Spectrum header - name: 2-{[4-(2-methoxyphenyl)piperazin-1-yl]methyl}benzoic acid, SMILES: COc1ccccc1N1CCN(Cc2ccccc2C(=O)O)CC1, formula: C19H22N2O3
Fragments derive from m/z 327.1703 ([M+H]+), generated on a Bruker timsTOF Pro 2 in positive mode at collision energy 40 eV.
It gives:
150.092;100
135.045;18
160.076;14
135.068;6
190.111;5
134.060;4
119.050;3
192.126;3
